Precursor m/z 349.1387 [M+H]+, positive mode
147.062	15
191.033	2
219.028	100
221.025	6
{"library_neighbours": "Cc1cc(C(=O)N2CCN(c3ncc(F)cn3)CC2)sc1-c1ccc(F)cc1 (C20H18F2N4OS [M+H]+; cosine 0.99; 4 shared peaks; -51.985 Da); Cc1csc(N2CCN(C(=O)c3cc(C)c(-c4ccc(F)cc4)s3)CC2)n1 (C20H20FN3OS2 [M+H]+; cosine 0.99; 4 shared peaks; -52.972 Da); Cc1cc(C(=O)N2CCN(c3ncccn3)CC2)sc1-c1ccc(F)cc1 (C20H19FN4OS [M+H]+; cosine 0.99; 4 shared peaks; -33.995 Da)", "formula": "C18H21FN2O2S", "precursor_ion": "C18H22FN2O2S+", "fragments": "219.028 C12H8FOS+", "groups": "amide; alcohol; tertiary amine; benzene ring; piperazine; thiophene; aryl fluoride", "smiles": "Cc1cc(C(=O)N2CCN(CCO)CC2)sc1-c1ccc(F)cc1", "instrument": "Bruker timsTOF Pro 2", "collision_energy": "40 eV", "ccs": "193.6"}
